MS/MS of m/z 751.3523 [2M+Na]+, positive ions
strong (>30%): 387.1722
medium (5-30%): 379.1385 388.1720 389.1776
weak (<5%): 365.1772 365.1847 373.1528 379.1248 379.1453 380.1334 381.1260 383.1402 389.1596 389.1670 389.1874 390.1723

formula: C19H28N2O3S
instrument: Bruker timsTOF Pro 2
collision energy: 20 eV
ccs: 277.4
